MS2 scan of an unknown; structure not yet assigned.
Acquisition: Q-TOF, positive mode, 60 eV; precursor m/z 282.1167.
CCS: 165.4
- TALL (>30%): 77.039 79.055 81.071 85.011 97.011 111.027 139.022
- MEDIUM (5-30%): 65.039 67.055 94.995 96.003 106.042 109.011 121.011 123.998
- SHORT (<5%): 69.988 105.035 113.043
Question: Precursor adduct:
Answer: [M+H]+
Question: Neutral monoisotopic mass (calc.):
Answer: 281.1086
Question: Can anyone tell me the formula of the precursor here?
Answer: C14H20NO3S+
Question: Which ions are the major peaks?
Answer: 139.022 C7H7OS+; 111.027 C6H7S+; 81.071 C6H9+
Question: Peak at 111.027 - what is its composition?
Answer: C6H7S+
Question: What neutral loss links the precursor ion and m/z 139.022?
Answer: C7H13NO2
Question: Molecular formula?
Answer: C14H19NO3S
Question: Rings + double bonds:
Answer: 6
Question: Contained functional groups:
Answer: carboxylic acid, amide, thiophene
Question: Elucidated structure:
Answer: CCc1ccsc1C(=O)NC1CCC(C(=O)O)CC1
